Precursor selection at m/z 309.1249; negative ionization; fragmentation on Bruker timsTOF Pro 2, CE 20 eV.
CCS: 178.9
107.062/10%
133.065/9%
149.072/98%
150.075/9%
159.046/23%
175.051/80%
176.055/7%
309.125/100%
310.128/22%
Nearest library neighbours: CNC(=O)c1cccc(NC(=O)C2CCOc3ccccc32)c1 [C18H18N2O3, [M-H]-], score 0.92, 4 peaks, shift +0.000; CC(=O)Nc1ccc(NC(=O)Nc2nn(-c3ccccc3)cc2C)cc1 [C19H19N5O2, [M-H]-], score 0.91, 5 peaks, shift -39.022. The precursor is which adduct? [M-H]-. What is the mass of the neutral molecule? 310.1317. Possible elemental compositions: C18H18N2O3 (+1.4 ppm), C15H19FN2O4 (-2.3 ppm), C15H25ClF2S (-3.8 ppm), C14H22F3O2P (+4.0 ppm), C15H22N2O3S (-9.5 ppm); 39 CHNOPSFCl formulas within 10 ppm. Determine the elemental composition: C18H18N2O3. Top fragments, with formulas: 175.051 C9H7N2O2-; 159.046 C10H7O2-; 149.072 C8H9N2O-; 133.065 C9H9O-; 107.062 C6H7N2-. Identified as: N-(3-acetamidophenyl)-3,4-dihydro-2H-1-benzopyran-4-carboxamide. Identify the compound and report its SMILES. CC(=O)Nc1cccc(NC(=O)C2CCOc3ccccc32)c1.
